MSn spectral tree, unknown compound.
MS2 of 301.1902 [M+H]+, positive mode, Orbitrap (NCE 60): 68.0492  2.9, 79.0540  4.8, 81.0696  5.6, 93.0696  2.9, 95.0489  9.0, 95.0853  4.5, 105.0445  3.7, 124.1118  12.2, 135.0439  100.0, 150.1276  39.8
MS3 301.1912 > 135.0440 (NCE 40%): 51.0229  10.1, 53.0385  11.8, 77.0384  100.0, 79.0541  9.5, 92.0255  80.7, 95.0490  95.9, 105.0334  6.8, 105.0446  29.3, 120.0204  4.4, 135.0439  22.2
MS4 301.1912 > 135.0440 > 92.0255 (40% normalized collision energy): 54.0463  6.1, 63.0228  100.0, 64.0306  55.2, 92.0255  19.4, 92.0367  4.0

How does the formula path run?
C18H25N2O2+ -(C10H18N2)-> C8H7O2+ -(C2H3O)-> C6H4O+
Which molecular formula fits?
C18H24N2O2
Compound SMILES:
COc1ccccc1C(=O)N1CC(N2CC3CCCC3C2)C1
